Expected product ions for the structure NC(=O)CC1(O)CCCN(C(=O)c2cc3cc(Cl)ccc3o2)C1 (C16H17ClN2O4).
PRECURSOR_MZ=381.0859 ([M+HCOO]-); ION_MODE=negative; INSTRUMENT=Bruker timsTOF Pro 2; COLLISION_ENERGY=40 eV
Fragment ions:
- +++ (> 30 %): 276.042 [C14H11ClNO3-], 258.031 [C14H9ClNO2-], 150.996 [C8H4ClO-], 136.041
- ++ (5–30 %): 248.047 [C13H11ClNO2-], 221.039 [C12H10ClO2-], 201.015, 192.005, 190.990 [C10H4ClO2-], 162.995 [C9H4ClO-], 162.992, 96.045 [C5H6NO-], 84.045 [C4H6NO-]
